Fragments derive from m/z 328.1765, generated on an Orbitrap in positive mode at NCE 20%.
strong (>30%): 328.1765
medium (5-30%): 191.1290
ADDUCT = [M+H]+
FORMULA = C17H21N5O2
FRAGMENTS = 191.1290 C10H15N4+
GROUPS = amide, pyrrolidine
SMILES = Cc1noc(C)c1CC(=O)N1CC2CN(c3cnccn3)CC2C1
